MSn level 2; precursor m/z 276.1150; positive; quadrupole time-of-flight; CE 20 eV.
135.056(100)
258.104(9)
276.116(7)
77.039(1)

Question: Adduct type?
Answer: [M+H]+
Question: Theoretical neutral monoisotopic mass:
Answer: 275.1070
Question: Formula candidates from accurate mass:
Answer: C14H14FN3O2 (+2.6 ppm), C13H19ClFNO2 (-4.0 ppm), C9H17N5O3S (+9.1 ppm); 23 CHNOPSFCl formulas within 10 ppm
Question: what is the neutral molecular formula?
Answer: C14H14FN3O2
Question: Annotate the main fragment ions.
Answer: 258.104 C14H13FN3O+, 135.056 C7H7N2O+
Question: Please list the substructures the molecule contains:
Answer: amide; methoxy; benzene ring; pyrazole; aryl fluoride
Question: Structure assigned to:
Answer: 5-cyclopropyl-N-(4-fluoro-2-methoxyphenyl)-1H-pyrazole-3-carboxamide
Question: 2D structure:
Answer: COc1cc(F)ccc1NC(=O)c1cc(C2CC2)[nH]n1
